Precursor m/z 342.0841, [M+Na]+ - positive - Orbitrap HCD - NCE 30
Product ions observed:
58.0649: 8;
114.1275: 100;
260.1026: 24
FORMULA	C9H23NO7P2
GROUPS	alcohol, tertiary amine
NAME	Ibandronic Acid
SMILES	CCCCCN(C)CCC(O)(P(=O)(O)O)P(=O)(O)O
